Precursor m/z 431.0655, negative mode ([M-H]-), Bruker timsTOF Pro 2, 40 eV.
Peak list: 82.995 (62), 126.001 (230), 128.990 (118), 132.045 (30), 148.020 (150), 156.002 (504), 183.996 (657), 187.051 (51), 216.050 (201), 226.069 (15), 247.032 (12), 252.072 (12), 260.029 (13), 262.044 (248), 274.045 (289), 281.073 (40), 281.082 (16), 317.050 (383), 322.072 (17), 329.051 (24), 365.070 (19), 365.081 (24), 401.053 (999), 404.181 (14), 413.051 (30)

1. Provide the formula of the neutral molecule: C21H18ClFN2O3S
2. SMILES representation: O=C(NC(CO)c1ccc(Cl)c(F)c1)c1ccc(CNC(=O)c2cccs2)cc1
3. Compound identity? N-[(4-{[1-(4-chloro-3-fluorophenyl)-2-hydroxyethyl]carbamoyl}phenyl)methyl]thiophene-2-carboxamide
